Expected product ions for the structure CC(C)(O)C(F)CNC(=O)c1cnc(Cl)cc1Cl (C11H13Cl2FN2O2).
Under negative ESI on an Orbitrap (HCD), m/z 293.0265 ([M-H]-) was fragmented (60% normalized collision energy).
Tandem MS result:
m/z (Th) | Height
----- | -----
145.956 | 34
82.066 | 8
80.050 | 22
57.034 | 3
41.998 | 100
